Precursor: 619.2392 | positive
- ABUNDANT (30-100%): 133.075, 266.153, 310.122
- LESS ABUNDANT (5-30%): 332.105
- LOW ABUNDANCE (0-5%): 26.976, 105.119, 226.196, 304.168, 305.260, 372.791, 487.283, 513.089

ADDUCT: [2M+H]+
FORMULA: C14H19N3O3S
RDBE: 7
SMILES: Cc1ccc(-c2noc(NC(C)CCS(C)(=O)=O)n2)cc1
NAME: N-(4-methanesulfonylbutan-2-yl)-3-(4-methylphenyl)-1,2,4-oxadiazol-5-amine
INSTRUMENT: Bruker timsTOF Pro 2
COLLISION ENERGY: 40 eV
CCS: 229.2
